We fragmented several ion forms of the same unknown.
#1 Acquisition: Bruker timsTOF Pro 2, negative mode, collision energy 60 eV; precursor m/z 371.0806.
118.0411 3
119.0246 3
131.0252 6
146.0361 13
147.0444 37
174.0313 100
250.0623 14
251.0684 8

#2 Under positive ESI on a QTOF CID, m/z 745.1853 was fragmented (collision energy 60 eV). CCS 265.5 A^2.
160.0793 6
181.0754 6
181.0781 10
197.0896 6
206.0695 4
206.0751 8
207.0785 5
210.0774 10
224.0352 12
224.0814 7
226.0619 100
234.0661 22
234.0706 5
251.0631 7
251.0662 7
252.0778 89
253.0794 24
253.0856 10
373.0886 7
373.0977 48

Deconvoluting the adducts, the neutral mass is 372.0879 from 371.0806 as [M-H]-, 372.0890 from 745.1853 as [2M+H]+.
- Identify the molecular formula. C17H16N4O4S
- Annotated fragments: from the [2M+H]+ precursor, 252.0778 C14H10N3O2+, 234.0661 C14H8N3O+
- Propose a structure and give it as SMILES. O=C(Nc1ccc2[nH]c(=O)[nH]c2c1)c1cccc(S(=O)(=O)NC2CC2)c1
